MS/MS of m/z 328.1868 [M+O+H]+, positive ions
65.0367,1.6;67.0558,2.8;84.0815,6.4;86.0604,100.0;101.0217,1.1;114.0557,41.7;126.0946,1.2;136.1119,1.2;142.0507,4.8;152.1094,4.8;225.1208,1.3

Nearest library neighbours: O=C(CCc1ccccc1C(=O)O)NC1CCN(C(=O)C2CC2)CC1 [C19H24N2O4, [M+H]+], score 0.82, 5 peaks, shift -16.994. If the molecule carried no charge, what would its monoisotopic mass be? 311.1845. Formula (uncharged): C15H25N3O4. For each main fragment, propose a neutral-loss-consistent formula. 114.0557 C5H8NO2+, 86.0604 C4H8NO+, 84.0815 C5H10N+. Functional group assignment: amide; lactam; alcohol; tertiary amine; morpholine; pyrrolidine. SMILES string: O=C(CN1CCOCC1=O)NC1CCCC1N1CCC(O)C1. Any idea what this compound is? N-[(1R,2S)-2-(3-hydroxypyrrolidin-1-yl)cyclopentyl]-2-(3-oxomorpholin-4-yl)acetamide. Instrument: Bruker timsTOF Pro 2. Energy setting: 60 eV. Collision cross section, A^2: 174.0.
